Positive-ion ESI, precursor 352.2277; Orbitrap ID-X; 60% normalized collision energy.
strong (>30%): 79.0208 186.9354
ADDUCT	[M+Na]+
FORMULA	C17H35NO3Si
SMILES	CC=CC(CC(=O)N(C)OC)O[Si](C(C)C)(C(C)C)C(C)C
NAME	(R,E)-N-Methoxy-N-methyl-3-((triisopropylsilyl)oxy)hex-4-enamide
